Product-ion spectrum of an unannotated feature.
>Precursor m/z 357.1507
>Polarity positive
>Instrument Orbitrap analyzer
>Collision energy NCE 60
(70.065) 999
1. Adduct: [M+Na]+
2. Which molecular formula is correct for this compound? C14H21F3N4O2
3. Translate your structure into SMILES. CC(C)c1cc(NC(=O)N2CCN(CC(F)(F)F)C(C)C2)no1
